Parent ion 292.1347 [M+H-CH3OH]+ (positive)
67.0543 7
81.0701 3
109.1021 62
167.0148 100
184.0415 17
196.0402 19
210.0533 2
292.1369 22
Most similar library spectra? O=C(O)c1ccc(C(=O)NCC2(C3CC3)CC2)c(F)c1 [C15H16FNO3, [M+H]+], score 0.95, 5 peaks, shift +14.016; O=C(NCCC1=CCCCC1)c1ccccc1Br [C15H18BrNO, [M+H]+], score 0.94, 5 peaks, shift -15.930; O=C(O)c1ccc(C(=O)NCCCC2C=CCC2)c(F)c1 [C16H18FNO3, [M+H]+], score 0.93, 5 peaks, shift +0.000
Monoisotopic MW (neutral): 323.1533
Formula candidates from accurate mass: C17H22FNO4 (+1.1 ppm), C15H19F2N5O (-6.6 ppm), C10H25N7OS2 (-7.9 ppm); 31 CHNOPSFCl formulas within 10 ppm
Based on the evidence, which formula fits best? C17H22FNO4
Major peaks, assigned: 196.0402 C9H7FNO3+; 184.0415 C8H7FNO3+; 167.0148 C8H4FO3+; 109.1021 C8H13+; 67.0543 C5H7+
Translate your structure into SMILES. C(C)CC1(COC)CCCN1C(=O)c1ccc(C(=O)O)cc1F
Instrument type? Bruker timsTOF Pro 2
Which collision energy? 20 eV
Collision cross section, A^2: 168.8
